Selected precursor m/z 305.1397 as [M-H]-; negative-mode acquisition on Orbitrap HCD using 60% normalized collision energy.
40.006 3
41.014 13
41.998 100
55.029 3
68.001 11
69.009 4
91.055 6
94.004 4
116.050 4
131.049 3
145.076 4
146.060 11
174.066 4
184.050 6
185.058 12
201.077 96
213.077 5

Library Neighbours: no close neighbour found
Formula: C18H18N4O
Fragments: 213.077 C11H9N4O-, 201.077 C10H9N4O-, 185.058 C10H7N3O-, 184.050 C10H6N3O-, 94.004 C3N3O-, 91.055 C7H7-, 41.998 CNO-
Neutral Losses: C7H8 (toluene) to 213.077
Rdbe: 12
Groups: benzene ring
Name: 6-benzyl-3-(phenethylamino)-1,2,4-triazin-5(4H)-one
Smiles: c1(CCNc2nc(=O)c(Cc3ccccc3)n[nH]2)ccccc1
